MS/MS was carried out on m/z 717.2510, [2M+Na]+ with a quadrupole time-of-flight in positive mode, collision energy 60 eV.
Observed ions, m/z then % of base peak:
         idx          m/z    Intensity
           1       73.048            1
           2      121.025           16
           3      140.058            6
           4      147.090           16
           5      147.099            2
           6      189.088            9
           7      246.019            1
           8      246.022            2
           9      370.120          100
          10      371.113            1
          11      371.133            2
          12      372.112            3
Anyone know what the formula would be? C17H21N3O3S. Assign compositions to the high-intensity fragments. 370.120 C17H21N3NaO3S+; 147.090 C7H12N2Na+. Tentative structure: n1nc(NS(=O)(=O)c2ccc3c(c2)CCC3)oc1CC1CCCC1. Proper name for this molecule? N-[5-(cyclopentylmethyl)-1,3,4-oxadiazol-2-yl]-2,3-dihydro-1H-indene-5-sulfonamide.
